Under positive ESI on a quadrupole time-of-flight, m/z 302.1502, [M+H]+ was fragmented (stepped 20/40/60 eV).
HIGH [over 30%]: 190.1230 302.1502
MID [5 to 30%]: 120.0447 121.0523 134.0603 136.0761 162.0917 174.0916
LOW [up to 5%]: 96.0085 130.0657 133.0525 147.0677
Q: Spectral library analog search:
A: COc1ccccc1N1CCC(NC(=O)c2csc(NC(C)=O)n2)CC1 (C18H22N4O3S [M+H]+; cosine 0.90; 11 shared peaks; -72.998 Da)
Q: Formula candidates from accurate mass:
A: C16H19N3O3 (+0.9 ppm), C14H21F2N3S (+1.7 ppm), C13H20FN3O4 (-2.9 ppm); 31 CHNOPSFCl formulas within 10 ppm
Q: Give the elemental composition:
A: C16H19N3O3
Q: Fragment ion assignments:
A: 190.1230 C12H16NO+, 162.0917 C10H12NO+, 136.0761 C8H10NO+, 121.0523 C7H7NO+, 120.0447 C7H6NO+
Q: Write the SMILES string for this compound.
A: COc1ccccc1N1CCC(NC(=O)c2ccon2)CC1
